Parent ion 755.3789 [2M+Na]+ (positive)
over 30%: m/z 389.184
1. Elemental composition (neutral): C22H26N2O3
2. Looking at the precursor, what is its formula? C44H52N4NaO6+
3. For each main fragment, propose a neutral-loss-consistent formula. 389.184 C22H26N2NaO3+
4. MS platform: Bruker timsTOF Pro 2
5. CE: 20 eV
6. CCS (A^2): 269.9
